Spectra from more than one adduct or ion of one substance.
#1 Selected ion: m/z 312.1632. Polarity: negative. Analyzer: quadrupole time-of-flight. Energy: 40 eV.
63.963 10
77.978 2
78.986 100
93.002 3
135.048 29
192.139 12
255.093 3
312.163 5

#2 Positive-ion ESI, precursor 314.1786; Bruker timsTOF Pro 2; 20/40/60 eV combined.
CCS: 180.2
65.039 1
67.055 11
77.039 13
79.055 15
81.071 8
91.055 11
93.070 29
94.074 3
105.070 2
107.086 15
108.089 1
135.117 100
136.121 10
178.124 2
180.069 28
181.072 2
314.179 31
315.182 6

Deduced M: 313.1705 from 312.1632 as [M-H]-; 313.1713 from 314.1786 as [M+H]+.
Identify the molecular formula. C16H27NO3S. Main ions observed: from the [M+H]+ precursor, 180.069 C6H14NO3S+, 135.117 C10H15+, 107.086 C8H11+, 93.070 C7H9+, 79.055 C6H7+. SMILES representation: CC(C)CS(=O)(=O)CC(=O)NC1CC2CC1C1CCCC21.
